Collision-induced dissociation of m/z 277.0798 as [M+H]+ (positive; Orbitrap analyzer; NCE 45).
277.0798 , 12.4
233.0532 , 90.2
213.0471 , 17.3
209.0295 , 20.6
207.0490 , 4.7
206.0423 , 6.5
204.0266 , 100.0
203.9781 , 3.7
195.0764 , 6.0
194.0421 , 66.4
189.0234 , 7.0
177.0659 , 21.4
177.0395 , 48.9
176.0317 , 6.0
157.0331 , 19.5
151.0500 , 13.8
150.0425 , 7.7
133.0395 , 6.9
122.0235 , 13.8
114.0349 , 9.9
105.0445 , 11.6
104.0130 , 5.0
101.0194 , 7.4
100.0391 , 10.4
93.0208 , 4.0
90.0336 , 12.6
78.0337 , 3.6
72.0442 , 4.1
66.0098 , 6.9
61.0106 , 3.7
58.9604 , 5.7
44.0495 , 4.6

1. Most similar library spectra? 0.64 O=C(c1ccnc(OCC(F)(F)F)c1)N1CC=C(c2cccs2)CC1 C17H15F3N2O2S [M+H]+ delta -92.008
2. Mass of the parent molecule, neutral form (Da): 276.0722
3. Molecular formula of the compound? C11H11F3N2O3
4. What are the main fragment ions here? 233.0532 C9H8F3N2O2+; 213.0471 C9H7F2N2O2+; 204.0266 C8H5F3NO2+; 177.0659 C9H9N2O2+; 177.0395 C7H6F3NO+; 157.0331 C7H5F2NO+; 151.0500 C7H7N2O2+; 122.0235 C6H4NO2+
5. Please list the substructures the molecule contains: amide; alcohol; pyridine; trifluoromethyl
6. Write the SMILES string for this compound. O=C(c1ccnc(OCC(F)(F)F)c1)N1CC(O)C1
